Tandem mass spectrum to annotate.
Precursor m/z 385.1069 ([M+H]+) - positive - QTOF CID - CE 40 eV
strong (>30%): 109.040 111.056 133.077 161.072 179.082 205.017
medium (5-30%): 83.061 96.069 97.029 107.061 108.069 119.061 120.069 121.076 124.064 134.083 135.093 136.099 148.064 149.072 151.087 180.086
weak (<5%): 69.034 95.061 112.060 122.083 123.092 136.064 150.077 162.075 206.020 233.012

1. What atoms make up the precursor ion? C19H18ClN4O3+
2. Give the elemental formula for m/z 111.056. C5H7N2O+
3. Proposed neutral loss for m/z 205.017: C9H12N2O2
4. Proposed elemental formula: C19H17ClN4O3
5. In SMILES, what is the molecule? Cc1cc(Cl)cc2cc(-c3noc(C4CCOC4c4nccn4C)n3)oc12
